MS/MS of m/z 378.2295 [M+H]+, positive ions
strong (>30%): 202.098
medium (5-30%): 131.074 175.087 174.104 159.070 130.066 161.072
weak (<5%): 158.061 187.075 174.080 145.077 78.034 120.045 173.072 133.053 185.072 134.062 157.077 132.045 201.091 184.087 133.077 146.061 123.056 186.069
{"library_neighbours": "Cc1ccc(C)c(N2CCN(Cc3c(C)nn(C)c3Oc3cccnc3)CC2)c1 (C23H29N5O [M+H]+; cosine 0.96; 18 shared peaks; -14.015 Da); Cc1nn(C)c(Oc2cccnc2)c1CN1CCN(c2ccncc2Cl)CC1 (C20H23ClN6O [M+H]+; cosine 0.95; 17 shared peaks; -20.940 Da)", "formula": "C22H27N5O", "precursor_ion": "C22H28N5O+", "fragments": "202.098 C11H12N3O+, 175.087 C10H11N2O+, 131.074 C9H9N+", "rdbe": "12", "smiles": "Cc1cccc(N2CCN(Cc3c(C)nn(C)c3Oc3cccnc3)CC2)c1", "instrument": "Bruker timsTOF Pro 2", "collision_energy": "40 eV", "ccs": "194.2"}
